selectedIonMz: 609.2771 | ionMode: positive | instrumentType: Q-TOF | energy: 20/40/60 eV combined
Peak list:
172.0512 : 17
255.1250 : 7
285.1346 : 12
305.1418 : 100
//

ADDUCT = [2M+H]+
FORMULA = C15H17FN4O2
PRECURSOR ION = C30H35F2N8O4+
FRAGMENTS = 285.1346 C15H17N4O2+
SMILES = O=C(c1cccc(-n2cncn2)c1)N1CCCC(F)(CO)C1
